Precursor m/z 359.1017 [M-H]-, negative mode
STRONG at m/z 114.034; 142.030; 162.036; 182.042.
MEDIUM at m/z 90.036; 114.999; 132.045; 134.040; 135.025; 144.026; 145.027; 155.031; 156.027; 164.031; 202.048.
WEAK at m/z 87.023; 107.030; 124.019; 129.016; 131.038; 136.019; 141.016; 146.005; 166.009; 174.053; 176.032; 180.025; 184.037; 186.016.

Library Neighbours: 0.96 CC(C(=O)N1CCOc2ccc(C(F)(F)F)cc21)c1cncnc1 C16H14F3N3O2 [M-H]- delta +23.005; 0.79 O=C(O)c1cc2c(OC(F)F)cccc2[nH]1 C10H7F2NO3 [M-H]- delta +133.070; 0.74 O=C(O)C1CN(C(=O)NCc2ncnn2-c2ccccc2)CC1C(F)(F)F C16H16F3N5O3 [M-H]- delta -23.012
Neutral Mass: 360.1086
Candidate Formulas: C19H15F3N2O2 (+1.1 ppm), C17H20F3O3P (-3.4 ppm), C18H17FN2O5 (-8.8 ppm); 111 CHNOPSFCl formulas within 10 ppm
Formula: C19H15F3N2O2
Rdbe: 12
Smiles: O=C(Cc1c[nH]c2ccccc12)N1CCOc2ccc(C(F)(F)F)cc21
Instrument: Bruker timsTOF Pro 2
Collision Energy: 60 eV
Ccs: 177.4
